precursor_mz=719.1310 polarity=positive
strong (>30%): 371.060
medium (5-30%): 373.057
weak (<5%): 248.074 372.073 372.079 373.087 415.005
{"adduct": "[2M+Na]+", "formula": "C15H16N4O2S2", "precursor_ion": "C30H32N8NaO4S4+", "instrument": "Bruker timsTOF Pro 2", "collision_energy": "stepped 20/40/60 eV", "ccs": "247.7"}
